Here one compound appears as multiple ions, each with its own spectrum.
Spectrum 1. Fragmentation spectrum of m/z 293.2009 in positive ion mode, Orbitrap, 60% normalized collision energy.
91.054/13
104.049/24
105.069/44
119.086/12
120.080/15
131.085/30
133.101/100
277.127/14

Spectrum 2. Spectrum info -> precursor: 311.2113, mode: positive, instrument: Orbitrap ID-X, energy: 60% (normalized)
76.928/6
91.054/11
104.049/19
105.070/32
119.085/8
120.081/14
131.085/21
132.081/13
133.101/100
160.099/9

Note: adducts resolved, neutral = 310.2042 from 293.2009 as [M+H-H2O]+, 310.2040 from 311.2113 as [M+H]+.
formula: C20H26N2O
fragments: from the [M+H-H2O]+ precursor, 133.101 C10H13+; 131.085 C10H11+; 120.080 C8H10N+; 105.069 C8H9+; 104.049 C7H6N+
smiles: C1CN(c2ccccc2)CCN1CC(O)c1ccc(C)cc1C
name: 1-(2,4-DIMETHYLPHENYL)-2-(4-PHENYLPIPERAZIN-1-YL)ETHAN-1-OL
